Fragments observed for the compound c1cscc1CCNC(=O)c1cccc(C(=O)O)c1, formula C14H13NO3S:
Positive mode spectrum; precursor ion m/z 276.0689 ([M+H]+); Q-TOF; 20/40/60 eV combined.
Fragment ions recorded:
TALL at m/z 149.0238 [C8H5O3+], 111.0268 [C6H7S+].
MEDIUM at m/z 121.0287 [C7H5O2+], 166.0502 [C8H8NO3+], 77.0392 [C6H5+].
SHORT at m/z 276.0693 [C14H14NO3S+], 65.0391, 93.0339 [C6H5O+], 259.0423 [C14H11O3S+], 78.0467 [C6H6+], 67.0549.
